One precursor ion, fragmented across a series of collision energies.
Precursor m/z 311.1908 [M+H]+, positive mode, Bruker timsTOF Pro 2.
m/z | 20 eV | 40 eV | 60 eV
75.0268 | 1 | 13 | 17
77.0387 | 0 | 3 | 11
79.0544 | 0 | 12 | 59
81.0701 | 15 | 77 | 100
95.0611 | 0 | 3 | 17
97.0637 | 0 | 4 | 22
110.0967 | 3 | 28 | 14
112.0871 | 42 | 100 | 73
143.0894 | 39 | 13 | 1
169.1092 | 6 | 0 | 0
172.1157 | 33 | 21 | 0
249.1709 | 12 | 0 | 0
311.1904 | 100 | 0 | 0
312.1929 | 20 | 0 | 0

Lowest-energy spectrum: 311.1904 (C15H27N4OS+) on top. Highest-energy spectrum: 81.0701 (C6H9+) on top.
1. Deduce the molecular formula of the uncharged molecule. C15H26N4OS
2. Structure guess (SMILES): C1(SCC)CCCCC1NCC(=O)Nc1cc(C)nn1C
